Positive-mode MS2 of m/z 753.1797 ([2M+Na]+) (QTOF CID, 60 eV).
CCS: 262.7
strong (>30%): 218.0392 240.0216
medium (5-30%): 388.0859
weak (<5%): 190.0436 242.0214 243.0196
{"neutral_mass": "365.0946", "formula": "C18H15N5O2S", "fragments": "190.0436 C9H8N3S+", "name": "3-(2-methoxyphenyl)-5-{[(4-phenyl-4H-1,2,4-triazol-3-yl)sulfanyl]methyl}-1,2,4-oxadiazole", "smiles": "c1cccc(-c2noc(CSc3nncn3-c3ccccc3)n2)c1OC"}
